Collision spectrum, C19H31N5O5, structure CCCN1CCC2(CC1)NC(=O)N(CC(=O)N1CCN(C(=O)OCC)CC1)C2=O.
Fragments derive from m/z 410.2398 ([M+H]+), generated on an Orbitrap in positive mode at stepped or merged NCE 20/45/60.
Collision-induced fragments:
72.0805 : 9 = C4H10N+
110.0597 : 4 = C6H8NO+
113.0706 : 4 = C5H9N2O+
125.0706 : 4 = C6H9N2O+
159.1125 : 4 = C7H15N2O2+
167.1178 : 58 = C9H15N2O+
169.0049 : 16
195.1126 : 6 = C10H15N2O2+
196.1443 : 20 = C10H18N3O+
224.1395 : 48 = C11H18N3O2+
252.1347 : 12 = C12H18N3O3+
283.0515 : 20
311.0455 : 12
338.2194 : 6 = C16H28N5O3+
410.2397 : 100 = C19H32N5O5+
